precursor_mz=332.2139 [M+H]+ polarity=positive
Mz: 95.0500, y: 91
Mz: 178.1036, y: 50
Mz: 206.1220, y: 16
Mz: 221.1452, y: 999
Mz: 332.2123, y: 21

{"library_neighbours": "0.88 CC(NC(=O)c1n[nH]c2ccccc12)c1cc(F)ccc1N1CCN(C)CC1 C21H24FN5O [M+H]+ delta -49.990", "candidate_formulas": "C11H28ClF2N7 (+1.0 ppm), C19H26FN3O (+1.9 ppm), C18H31ClFNO (-3.6 ppm), C14H29N5O2S (+7.3 ppm), C16H30FN3OS (-8.3 ppm); 16 CHNOPSFCl formulas within 10 ppm", "formula": "C19H26FN3O", "fragments": "221.1452 C13H18FN2+, 178.1036 C11H13FN+, 95.0500 C6H7O+", "smiles": "c1(C(C)NCc2ccc(C)o2)cc(F)ccc1N1CCN(C)CC1", "name": "{1-[5-fluoro-2-(4-methylpiperazin-1-yl)phenyl]ethyl}[(5-methylfuran-2-yl)methyl]amine", "instrument": "Bruker timsTOF Pro 2", "collision_energy": "20 eV", "ccs": "268.4"}
